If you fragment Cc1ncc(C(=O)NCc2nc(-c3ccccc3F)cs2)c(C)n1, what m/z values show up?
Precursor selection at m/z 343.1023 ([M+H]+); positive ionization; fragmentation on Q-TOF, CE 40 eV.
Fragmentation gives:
abundant at m/z 135.056 [C7H7N2O+].
less abundant at m/z 107.061 [C6H7N2+], 152.009, 192.028 [C10H7FNS+], 94.029, 80.050.
low abundance at m/z 257.056, 180.029 [C9H7FNS+].
CCS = 179.4
